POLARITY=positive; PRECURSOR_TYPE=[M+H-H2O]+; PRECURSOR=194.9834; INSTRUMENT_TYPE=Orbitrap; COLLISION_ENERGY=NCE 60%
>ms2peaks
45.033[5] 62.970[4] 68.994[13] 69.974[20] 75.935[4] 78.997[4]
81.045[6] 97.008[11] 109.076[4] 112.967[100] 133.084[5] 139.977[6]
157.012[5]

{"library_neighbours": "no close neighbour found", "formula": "C5H3F3N2O2S", "smiles": "Nc1nc(C(=O)O)c(C(F)(F)F)s1"}
